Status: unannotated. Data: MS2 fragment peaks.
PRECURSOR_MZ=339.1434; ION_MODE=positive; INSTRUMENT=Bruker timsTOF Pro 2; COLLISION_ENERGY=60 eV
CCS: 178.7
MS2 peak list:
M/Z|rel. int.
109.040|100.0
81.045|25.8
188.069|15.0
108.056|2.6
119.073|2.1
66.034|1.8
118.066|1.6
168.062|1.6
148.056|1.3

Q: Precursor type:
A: [M+H]+
Q: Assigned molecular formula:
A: C16H17F3N4O
Q: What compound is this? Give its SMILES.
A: Cc1ncc(C(=O)N2CCN(c3cccc(C(F)(F)F)c3)CC2)[nH]1
Q: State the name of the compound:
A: 1-(2-methyl-1H-imidazole-4-carbonyl)-4-[3-(trifluoromethyl)phenyl]piperazine
